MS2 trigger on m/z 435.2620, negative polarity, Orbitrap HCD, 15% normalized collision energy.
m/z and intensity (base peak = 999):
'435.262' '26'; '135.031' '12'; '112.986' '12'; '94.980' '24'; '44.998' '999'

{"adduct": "[M+HCOO]-", "candidate_formulas": "C21H34N4O3 (+1.8 ppm), C19H39N2O4P (-2.4 ppm), C11H32F2N10O3 (+2.8 ppm), C21H42O2S2 (+3.0 ppm); 11 CHNOPSFCl formulas within 5 ppm", "formula": "C21H34N4O3", "smiles": "COc1ccccc1N1CCC(NC(=O)NCCN2CCOC(C)(C)C2)CC1"}
